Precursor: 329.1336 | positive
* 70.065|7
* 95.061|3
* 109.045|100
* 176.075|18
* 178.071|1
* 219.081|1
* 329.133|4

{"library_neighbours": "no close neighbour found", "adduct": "[M+H]+", "candidate_formulas": "C17H25ClO2S (-0.2 ppm), C15H21FN2O3S (+1.9 ppm), C20H18F2O2 (-3.5 ppm), C12H20ClF3N4O (-4.4 ppm); 59 CHNOPSFCl formulas within 10 ppm", "formula": "C15H21FN2O3S", "smiles": "C(NC(=O)C1CCCN1S(=O)(=O)CCC)c1ccc(F)cc1", "instrument": "Bruker timsTOF Pro 2", "collision_energy": "20 eV", "ccs": "176.4"}
